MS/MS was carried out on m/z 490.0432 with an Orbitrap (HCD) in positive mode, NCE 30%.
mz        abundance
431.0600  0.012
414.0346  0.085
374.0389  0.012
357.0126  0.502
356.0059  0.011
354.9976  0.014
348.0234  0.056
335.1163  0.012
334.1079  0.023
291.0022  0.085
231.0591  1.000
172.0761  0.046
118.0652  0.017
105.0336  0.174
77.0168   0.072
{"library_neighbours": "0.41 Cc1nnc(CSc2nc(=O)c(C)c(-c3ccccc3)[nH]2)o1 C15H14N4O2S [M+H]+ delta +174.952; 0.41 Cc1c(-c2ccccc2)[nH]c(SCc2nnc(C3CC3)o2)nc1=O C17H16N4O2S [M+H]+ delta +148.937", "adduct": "[M+H]+", "formula": "C21H20BrN3O4S", "smiles": "COc1cc(C2NC(=S)NC(c3ccccc3)=C2C(C)=O)cc(Br)c1OCC(N)=O"}
